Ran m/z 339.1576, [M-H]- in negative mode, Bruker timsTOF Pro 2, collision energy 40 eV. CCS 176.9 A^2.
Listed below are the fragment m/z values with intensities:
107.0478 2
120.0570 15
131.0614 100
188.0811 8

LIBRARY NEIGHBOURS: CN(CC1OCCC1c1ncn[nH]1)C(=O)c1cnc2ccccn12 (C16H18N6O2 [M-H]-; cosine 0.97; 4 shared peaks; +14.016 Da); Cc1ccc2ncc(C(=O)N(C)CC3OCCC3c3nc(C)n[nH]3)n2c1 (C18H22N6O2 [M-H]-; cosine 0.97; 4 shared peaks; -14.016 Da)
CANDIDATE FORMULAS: C17H20N6O2 (+0.3 ppm), C17H28N2OS2 (+1.7 ppm), C16H30ClFO2S (+2.8 ppm), C19H29ClOS (+6.2 ppm), C12H26FN4O4P (-7.9 ppm); 46 CHNOPSFCl formulas within 10 ppm
FORMULA: C17H20N6O2
FRAGMENTS: 188.0811 C10H10N3O-, 131.0614 C8H7N2-, 120.0570 C6H6N3-
SMILES: Cc1ccc2ncc(C(=O)N(C)CC3OCCC3c3ncn[nH]3)n2c1
